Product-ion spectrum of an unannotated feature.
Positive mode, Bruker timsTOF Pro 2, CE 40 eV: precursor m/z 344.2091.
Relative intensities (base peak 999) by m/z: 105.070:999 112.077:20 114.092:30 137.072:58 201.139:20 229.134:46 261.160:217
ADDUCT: [M+H]+
NEUTRAL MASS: 343.2008
PRECURSOR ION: C18H26N5O2+
FRAGMENTS: 261.160 C15H21N2O2+; 137.072 C7H9N2O+; 105.070 C8H9+
FORMULA: C18H25N5O2
RDBE: 9
GROUPS: amide, methoxy, tertiary amine, benzene ring, pyrrolidine
SMILES: c1nnc(C2CC(OC)CN2CC(=O)NCc2ccccc2C)n1C
